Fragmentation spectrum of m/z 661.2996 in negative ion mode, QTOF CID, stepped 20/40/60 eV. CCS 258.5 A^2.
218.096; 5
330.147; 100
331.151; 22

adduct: [2M-H]-
formula: C17H21N3O4
precursor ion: C34H41N6O8-
fragments: 330.147 C17H20N3O4-
smiles: C1(CC(=O)O)(NC(=O)c2ccc(Cn3nc(C)cc3C)o2)CCC1
